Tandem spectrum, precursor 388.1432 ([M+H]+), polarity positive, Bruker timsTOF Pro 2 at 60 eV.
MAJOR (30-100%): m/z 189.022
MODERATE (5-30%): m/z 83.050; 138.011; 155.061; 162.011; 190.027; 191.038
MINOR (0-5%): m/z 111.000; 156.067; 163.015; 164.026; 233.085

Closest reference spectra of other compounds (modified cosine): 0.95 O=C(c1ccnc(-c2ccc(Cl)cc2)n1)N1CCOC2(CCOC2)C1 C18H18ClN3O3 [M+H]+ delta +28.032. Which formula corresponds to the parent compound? C20H22ClN3O3. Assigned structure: CC1(C)CN(C(=O)c2ccnc(-c3ccc(Cl)cc3)n2)CC2(CCOC2)O1.
